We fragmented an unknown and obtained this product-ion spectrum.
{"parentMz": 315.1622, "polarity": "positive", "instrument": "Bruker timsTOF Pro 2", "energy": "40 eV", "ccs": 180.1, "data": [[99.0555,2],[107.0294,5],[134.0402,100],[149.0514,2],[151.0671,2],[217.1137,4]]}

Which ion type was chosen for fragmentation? [M+H]+. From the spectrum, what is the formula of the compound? C17H19FN4O. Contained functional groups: secondary amine; nitrile; benzene ring; pyrazole; aryl fluoride. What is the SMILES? c1cc(CNC2CCCC2Oc2cnn(C)c2)c(F)cc1C#N.
